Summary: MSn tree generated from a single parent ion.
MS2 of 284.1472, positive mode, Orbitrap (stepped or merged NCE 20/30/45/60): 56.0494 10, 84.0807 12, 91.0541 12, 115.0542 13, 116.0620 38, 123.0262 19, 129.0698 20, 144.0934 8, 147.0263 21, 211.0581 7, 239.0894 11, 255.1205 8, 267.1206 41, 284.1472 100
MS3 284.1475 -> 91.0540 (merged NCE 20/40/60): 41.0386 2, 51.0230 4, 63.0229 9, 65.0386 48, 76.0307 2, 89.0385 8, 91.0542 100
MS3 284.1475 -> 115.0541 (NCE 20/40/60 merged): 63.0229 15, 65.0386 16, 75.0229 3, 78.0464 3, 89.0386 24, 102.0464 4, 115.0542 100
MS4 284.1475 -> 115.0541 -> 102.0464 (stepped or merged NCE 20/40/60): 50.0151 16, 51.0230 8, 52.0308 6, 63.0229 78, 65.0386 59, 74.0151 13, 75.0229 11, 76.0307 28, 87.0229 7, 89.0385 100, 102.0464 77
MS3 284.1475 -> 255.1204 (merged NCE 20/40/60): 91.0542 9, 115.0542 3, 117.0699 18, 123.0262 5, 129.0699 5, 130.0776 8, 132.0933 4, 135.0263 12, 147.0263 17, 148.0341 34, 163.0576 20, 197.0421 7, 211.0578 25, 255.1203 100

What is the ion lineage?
C18H22NS+ -(C11H15NS)-> C7H7+
C18H22NS+ -(C9H15NS)-> C9H7+ -(CH)-> C8H6+
C18H22NS+ -(CH3N)-> C17H19S+
adduct: [M+H]+
formula: C18H21NS
smiles: c1ccc(C2CCNCC2)c(Sc2ccc(C)cc2)c1
name: Tedatioxetine
